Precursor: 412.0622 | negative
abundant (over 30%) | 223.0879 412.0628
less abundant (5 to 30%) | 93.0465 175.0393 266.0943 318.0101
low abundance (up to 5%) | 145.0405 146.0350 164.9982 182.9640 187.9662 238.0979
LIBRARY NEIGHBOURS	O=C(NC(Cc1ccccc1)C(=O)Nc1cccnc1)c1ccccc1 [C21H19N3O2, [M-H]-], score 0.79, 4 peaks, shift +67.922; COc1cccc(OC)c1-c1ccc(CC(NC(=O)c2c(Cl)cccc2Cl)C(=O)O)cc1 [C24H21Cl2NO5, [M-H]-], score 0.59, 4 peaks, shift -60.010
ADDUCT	[M-H]-
NEUTRAL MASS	413.0698
CANDIDATE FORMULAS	C16H16FN3O7S (+0.4 ppm), C16H22ClF2NO3S2 (-0.7 ppm), C21H17Cl2N3O2 (-0.7 ppm), C11H25ClNO9PS (+4.5 ppm); 229 CHNOPSFCl formulas within 10 ppm
FORMULA	C21H17Cl2N3O2
PRECURSOR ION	C21H16Cl2N3O2-
FRAGMENTS	318.0101 C16H10Cl2NO2-; 266.0943 C15H12N3O2-; 238.0979 C14H12N3O-; 223.0879 C14H11N2O-; 182.9640 C8H3Cl2N-; 175.0393 C8H5N3O2-; 146.0350 C7H4N3O-; 93.0465 C5H5N2-
RDBE	14
SMILES	O=C(NC(Cc1ccccc1)C(=O)Nc1cccnc1)c1ccc(Cl)cc1Cl
INSTRUMENT	Bruker timsTOF Pro 2
COLLISION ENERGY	20/40/60 eV combined
CCS	196.7
